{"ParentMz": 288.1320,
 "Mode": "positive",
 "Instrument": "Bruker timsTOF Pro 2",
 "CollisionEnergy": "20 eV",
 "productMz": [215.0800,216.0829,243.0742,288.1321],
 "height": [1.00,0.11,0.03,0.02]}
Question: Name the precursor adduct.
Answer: [M+H]+
Question: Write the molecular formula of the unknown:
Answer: C13H16F3N3O
Question: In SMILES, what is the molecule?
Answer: CN(C)C(=O)C1CCCN1c1cccc(C(F)(F)F)n1
